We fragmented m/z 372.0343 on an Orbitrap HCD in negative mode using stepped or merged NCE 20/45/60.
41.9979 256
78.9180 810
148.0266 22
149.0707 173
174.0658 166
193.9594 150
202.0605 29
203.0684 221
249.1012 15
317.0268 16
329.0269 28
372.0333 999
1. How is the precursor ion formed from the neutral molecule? [M-H]-
2. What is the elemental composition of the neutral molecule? C17H16BrN3O2
3. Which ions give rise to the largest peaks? 203.0684 C10H9N3O2-, 78.9180 Br-, 41.9979 CNO-
4. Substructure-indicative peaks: 78.9180 = bromide; 41.9979 = cyanate
5. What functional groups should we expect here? benzene ring, pyrazole, pyrimidine, aryl bromide
6. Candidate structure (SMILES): O=c1[nH]n2c(=O)c3c([nH]c2c1Cc1cccc(Br)c1)CCCC3
